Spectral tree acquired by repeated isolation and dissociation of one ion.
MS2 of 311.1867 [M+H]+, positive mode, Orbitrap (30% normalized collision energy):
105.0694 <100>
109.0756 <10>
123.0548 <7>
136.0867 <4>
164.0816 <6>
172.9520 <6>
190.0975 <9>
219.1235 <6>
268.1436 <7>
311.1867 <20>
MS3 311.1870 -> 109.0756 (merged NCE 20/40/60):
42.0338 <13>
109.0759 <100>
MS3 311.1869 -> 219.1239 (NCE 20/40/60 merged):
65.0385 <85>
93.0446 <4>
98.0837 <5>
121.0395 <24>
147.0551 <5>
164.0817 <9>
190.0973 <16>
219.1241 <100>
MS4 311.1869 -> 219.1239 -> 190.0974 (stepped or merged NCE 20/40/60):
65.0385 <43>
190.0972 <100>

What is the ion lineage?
C18H23N4O+ -(C12H14N2O)-> C6H9N2+
C18H23N4O+ -(C7H8)-> C11H15N4O+ -(CH3N)-> C10H12N3O+
FORMULA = C18H22N4O
SMILES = Cc1nnccc1C(=O)N1CCN(CCc2ccccc2)CC1
